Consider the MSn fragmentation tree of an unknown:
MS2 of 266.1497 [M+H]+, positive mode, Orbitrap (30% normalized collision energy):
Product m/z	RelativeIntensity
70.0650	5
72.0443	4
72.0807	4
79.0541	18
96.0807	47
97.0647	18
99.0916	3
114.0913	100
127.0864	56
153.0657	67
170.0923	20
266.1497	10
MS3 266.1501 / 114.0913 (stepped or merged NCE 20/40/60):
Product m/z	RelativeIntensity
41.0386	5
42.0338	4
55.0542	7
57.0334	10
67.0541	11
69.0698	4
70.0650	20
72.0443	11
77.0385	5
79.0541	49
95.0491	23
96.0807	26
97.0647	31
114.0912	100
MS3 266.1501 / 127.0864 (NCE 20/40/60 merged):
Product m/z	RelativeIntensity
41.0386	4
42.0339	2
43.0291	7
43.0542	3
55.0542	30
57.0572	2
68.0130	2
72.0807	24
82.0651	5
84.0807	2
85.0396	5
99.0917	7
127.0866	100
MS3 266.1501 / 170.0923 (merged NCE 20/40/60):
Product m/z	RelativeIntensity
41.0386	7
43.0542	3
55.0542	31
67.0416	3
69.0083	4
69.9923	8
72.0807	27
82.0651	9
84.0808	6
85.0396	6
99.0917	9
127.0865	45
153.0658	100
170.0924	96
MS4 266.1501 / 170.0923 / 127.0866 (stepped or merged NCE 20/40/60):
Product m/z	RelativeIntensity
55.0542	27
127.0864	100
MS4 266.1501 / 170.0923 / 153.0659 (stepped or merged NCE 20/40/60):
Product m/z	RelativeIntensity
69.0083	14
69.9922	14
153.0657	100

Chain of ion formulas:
C13H20N3O3+, minus C7H8N2O2 gives C6H12NO+
C13H20N3O3+, minus C7H9NO2 gives C6H11N2O+
C13H20N3O3+, minus C6H8O gives C7H12N3O2+, minus CHNO gives C6H11N2O+
C13H20N3O3+, minus C6H8O gives C7H12N3O2+, minus H3N gives C7H9N2O2+
1. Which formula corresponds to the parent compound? C13H19N3O3
2. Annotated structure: CC(C)c1cc(NC(=O)NC2CC3CCC2O3)no1
